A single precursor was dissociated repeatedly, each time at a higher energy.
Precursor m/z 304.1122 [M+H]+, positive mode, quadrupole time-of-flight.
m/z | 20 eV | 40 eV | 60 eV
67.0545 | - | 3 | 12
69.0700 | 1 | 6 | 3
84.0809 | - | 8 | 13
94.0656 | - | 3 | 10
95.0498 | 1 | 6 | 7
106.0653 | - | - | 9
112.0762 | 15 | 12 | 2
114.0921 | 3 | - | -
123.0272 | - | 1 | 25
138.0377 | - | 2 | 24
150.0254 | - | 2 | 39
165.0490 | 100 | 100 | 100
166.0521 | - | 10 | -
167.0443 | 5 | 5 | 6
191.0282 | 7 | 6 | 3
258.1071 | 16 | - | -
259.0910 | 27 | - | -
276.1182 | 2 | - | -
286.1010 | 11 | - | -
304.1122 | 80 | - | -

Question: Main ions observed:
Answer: 286.1010 C15H16N3OS+; 259.0910 C14H15N2OS+; 258.1071 C14H16N3S+; 165.0490 C8H9N2S+; 150.0254 C7H6N2S+; 112.0762 C6H10NO+; 94.0656 C6H8N+; 84.0809 C5H10N+
Question: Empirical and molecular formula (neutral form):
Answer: C15H17N3O2S
Question: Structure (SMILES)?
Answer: Cc1ccc2nc(NC(=O)C3CCCCC(=O)N3)sc2c1
